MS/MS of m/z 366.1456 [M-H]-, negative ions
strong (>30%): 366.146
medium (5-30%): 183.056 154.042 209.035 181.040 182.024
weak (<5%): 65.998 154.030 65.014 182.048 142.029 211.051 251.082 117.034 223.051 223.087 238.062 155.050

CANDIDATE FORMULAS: C20H21N3O4 (-0.9 ppm), C15H30ClN3OS2 (+2.7 ppm), C21H17N7 (-4.5 ppm); 37 CHNOPSFCl formulas within 5 ppm
FORMULA: C20H21N3O4
SMILES: O=C(c1cn[nH]c1-c1cc2ccccc2o1)N1CCOC2(CCCOC2)C1
INSTRUMENT: Orbitrap ID-X
COLLISION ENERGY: NCE 20/60 merged
